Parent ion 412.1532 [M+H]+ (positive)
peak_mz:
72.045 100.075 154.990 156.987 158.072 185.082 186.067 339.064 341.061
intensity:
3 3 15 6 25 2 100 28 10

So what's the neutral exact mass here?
411.1462
Candidate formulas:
C21H22ClN5O2 (-0.7 ppm), C11H19F6N7O3 (+1.4 ppm), C26H21NO4 (-2.8 ppm), C20H16F3N7 (+9.7 ppm); 150 CHNOPSFCl formulas within 10 ppm
Elemental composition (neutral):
C21H22ClN5O2
For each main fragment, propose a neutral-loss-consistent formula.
339.064 C17H12ClN4O2+; 186.067 C10H8N3O+; 158.072 C9H8N3+; 72.045 C3H6NO+
Structure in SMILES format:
CCN(CC)C(=O)c1ccc(NC(=O)c2cncc(-c3cnn(C)c3)c2)cc1Cl
MS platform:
Bruker timsTOF Pro 2
Collision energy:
40 eV
Collision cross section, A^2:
198.3
